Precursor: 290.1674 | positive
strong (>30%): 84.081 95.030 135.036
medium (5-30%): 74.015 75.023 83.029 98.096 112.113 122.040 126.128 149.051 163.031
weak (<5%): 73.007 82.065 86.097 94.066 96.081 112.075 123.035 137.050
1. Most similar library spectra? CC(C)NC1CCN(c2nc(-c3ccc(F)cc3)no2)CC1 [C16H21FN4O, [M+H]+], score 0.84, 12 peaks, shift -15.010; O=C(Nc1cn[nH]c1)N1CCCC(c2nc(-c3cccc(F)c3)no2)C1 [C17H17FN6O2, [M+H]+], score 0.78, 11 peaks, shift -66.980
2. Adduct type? [M+H]+
3. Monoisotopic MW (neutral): 289.1590
4. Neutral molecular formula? C16H20FN3O
5. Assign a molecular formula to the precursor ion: C16H21FN3O+
6. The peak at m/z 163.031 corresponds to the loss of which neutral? C8H17N
7. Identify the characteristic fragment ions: 84.081 = tetrahydropyridinium (piperidine type)
8. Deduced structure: CCCN1CCCC(c2nc(-c3ccc(F)cc3)no2)C1
9. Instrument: Bruker timsTOF Pro 2
10. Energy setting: 60 eV
